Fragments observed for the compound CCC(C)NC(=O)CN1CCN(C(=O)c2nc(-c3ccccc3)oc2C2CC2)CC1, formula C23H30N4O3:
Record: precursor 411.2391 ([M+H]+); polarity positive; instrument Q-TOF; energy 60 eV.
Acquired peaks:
mass/charge  Abund  Ion
184.076  100  C12H10NO+
104.050  18
103.055  11
156.082  10  C11H10N+
129.070  9
212.073  8  C13H10NO2+
211.088  5  C13H11N2O+
116.051  4  C8H6N+
CCS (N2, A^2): 217.7
